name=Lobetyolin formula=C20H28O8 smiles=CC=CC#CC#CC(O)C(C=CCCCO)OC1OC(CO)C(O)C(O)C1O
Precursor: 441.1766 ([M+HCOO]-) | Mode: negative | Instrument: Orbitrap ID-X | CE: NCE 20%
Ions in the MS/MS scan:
44.9976, int 449; 59.0132, int 276; 71.0132, int 200; 89.0237, int 524; 101.0237, int 225; 119.0342, int 248; 143.0705, int 573; 159.0805, int 558; 161.0447, int 205; 179.0552, int 357; 185.0962, int 999; 215.1066, int 469
